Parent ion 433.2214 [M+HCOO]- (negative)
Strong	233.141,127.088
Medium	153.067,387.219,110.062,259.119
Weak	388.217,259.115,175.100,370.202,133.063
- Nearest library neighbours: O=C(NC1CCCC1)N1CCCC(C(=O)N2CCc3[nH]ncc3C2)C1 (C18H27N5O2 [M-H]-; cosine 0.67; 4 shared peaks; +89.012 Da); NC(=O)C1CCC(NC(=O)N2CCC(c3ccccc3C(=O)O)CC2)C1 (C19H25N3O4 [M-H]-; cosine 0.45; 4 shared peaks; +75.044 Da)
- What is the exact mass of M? 388.2223
- what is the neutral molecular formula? C19H28N6O3
- Predicted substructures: amide, urea
- Output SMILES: NC(=O)C1CCC(NC(=O)N2CCc3nnc(N4CCCOCC4)cc3C2)C1
- Instrument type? Bruker timsTOF Pro 2
- Collision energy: 40 eV
- CCS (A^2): 206.8
